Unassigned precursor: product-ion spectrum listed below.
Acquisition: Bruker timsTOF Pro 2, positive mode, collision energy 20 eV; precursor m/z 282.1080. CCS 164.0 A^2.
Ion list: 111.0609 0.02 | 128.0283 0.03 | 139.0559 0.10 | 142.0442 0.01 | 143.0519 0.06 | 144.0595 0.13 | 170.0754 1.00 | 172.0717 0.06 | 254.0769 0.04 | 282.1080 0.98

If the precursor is [M+H]+, then M = 282.1080 - 1.0073 = 281.1007 Da.
Of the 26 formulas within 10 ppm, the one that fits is C13H16FN3OS (+3.2 ppm, RDBE 7).
Taking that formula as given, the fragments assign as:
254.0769 C11H13FN3OS+, loss of ethylene (C2H4)
144.0595 C5H10N3S+, loss of C8H7FO
139.0559 C8H8FO+, loss of C5H9N3S
Annotation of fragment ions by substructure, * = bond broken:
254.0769 *C(*)c1nnc(SCCOc2ccc(F)cc2)[nH]1
144.0595 *Sc1nnc(C(C)C)[nH]1
139.0559 *CCOc1ccc(F)cc1
The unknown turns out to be 3-{[2-(4-fluorophenoxy)ethyl]sulfanyl}-5-(propan-2-yl)-4H-1,2,4-triazole; its formula is C13H16FN3OS and its SMILES is CC(C)c1nnc(SCCOc2ccc(F)cc2)[nH]1.
